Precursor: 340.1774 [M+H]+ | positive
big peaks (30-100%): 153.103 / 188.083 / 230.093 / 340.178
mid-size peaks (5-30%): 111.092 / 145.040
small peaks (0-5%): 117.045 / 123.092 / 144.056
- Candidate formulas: C12H27Cl2N7 (-1.1 ppm), C18H21N5O2 (+1.8 ppm), C14H29NO6S (-4.2 ppm), C13H21F4N5O (+5.6 ppm); 33 CHNOPSFCl formulas within 10 ppm
- Formula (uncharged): C18H21N5O2
- State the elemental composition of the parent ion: C18H22N5O2+
- What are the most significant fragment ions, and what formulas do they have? 230.093 C12H12N3O2+; 188.083 C10H10N3O+; 153.103 C8H13N2O+
- Inferred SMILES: c1(C2COCCN2C(=O)c2ccc(C#N)c(C)n2)c(C)nn(C)c1C
- Instrument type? Bruker timsTOF Pro 2
- Collision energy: 20 eV
- Collision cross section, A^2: 186.6
